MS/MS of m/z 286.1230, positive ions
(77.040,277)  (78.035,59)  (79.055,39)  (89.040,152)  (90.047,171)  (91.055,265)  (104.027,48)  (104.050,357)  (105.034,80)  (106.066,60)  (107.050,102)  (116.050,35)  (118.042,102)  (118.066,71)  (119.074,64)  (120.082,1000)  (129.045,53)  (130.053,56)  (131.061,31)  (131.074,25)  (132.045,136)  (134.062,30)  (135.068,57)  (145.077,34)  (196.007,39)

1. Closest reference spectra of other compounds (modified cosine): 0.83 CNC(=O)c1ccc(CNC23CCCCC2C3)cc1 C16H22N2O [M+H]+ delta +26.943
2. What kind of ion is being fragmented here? [M+H]+
3. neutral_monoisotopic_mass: 285.1147
4. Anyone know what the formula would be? C12H19N3O3S
5. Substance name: N-methyl-N-(propan-2-yl)-4-[(sulfamoylamino)methyl]benzamide
6. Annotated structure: CC(C)N(C)C(=O)c1ccc(CNS(N)(=O)=O)cc1
7. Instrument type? Bruker timsTOF Pro 2
8. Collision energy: 60 eV
9. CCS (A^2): 168.7
